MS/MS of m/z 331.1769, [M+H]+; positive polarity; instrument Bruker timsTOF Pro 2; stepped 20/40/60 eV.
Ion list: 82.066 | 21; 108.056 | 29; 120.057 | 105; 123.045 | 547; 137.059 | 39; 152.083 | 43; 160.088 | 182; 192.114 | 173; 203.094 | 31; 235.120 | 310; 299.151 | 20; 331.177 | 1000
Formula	C17H22N4O3
Groups	amide; methoxy; aniline nitrogen; pyrrolidine; furan; pyrimidine
Smiles	COC1CC(CNC(=O)c2oc(C)cc2C)N(c2ccncn2)C1
